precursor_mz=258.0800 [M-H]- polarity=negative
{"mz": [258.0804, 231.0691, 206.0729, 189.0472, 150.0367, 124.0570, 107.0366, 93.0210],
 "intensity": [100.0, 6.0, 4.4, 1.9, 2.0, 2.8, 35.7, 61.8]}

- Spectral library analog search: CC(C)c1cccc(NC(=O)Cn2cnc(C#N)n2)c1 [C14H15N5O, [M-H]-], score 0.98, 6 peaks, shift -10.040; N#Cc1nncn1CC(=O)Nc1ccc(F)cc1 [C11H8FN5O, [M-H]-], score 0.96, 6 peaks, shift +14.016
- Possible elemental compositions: C12H10FN5O (+1.3 ppm), C8H18FNO5S (-6.5 ppm), C6H12F3N5O3 (-7.5 ppm), C13H19Cl2N (-8.4 ppm), C7H16F2N3O3P (-9.5 ppm); 23 CHNOPSFCl formulas within 10 ppm
- what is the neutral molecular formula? C12H10FN5O
- Elemental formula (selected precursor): C12H9FN5O-
- Best-matching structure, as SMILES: Cc1ccc(NC(=O)Cn2cnnc2C#N)cc1F
- Putative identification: 2-(3-cyano-4H-1,2,4-triazol-4-yl)-N-(3-fluoro-4-methylphenyl)acetamide
- MS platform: Bruker timsTOF Pro 2
- Which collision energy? 20 eV
- Collision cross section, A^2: 156.1
